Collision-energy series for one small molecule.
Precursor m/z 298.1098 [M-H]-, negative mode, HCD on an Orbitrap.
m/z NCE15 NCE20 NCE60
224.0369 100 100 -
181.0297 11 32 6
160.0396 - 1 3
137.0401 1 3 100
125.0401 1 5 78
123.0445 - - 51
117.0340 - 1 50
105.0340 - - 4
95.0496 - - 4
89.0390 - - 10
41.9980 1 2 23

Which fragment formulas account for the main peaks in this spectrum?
224.0369 C10H7FNO4-, 123.0445 C7H7O2-, 117.0340 C8H5O-, 89.0390 C7H5-, 41.9980 CNO-
Which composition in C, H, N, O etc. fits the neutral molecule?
C14H18FNO5
Translate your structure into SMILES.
CC(C)(C)OC(=O)NC(Cc1ccc(O)c(F)c1)C(=O)O
Proposed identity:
N-Boc-3-Fluoro-L-tyrosine
